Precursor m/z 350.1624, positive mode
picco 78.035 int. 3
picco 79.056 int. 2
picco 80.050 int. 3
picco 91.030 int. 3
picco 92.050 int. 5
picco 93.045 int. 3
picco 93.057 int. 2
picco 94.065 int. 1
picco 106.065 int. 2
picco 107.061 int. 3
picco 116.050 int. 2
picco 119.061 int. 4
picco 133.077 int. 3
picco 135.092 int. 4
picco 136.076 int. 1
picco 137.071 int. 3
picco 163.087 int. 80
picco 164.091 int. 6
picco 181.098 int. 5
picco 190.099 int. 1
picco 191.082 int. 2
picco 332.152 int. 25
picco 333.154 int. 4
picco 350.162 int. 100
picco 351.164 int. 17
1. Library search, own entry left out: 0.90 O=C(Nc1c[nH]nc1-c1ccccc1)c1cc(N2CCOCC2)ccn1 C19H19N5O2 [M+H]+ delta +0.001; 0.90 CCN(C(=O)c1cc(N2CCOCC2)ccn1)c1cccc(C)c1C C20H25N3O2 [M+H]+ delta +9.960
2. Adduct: [M+H]+
3. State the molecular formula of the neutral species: C19H19N5O2
4. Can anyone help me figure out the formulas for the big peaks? 332.152 C19H18N5O+; 163.087 C9H11N2O+; 92.050 C6H6N+
5. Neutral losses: H2O (water) to 332.152
6. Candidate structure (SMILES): O=C(Nc1ccc(-c2cc[nH]n2)cc1)c1cc(N2CCOCC2)ccn1
7. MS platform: Bruker timsTOF Pro 2
8. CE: 20/40/60 eV combined
9. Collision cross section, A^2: 179.0
